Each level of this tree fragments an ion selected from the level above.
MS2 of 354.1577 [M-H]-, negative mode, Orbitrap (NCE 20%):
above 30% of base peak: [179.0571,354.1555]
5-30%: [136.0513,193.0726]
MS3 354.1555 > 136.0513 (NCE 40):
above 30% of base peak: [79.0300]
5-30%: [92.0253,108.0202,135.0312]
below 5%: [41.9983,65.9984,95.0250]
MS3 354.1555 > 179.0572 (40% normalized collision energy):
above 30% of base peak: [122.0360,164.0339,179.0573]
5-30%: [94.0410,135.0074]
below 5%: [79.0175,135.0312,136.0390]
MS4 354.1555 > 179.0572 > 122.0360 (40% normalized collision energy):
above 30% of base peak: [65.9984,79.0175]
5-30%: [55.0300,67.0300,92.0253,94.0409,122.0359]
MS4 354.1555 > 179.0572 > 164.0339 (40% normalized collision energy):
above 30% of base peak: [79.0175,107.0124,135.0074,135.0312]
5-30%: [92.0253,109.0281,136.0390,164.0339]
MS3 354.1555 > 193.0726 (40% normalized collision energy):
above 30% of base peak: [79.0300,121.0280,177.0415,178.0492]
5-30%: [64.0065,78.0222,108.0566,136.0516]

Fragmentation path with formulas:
C18H20N5O3- -(C11H13NO)-> C7H7N4O2- -(C2H3NO)-> C5H4N3O-
C18H20N5O3- -(C11H13NO)-> C7H7N4O2- -(CH3)-> C6H4N4O2-
C18H20N5O3- -(C10H11NO)-> C8H9N4O2-
formula: C18H21N5O3
class: Imidazopyrimidines / Purines and purine derivatives
smiles: c12ncn(CC(=O)Nc3ccc(C(C)C)cc3)c1c(=O)n(C)c(=O)n2C
